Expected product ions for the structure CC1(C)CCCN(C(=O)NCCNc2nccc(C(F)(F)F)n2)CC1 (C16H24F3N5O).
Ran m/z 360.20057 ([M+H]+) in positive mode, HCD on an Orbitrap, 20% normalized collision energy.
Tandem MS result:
m/z 128.14294   88 C8H18N+, 154.12230   29 C9H16NO+, 197.16455   6 C11H21N2O+, 233.06461   100 C8H8F3N4O+, 360.20090   50 C16H25F3N5O+
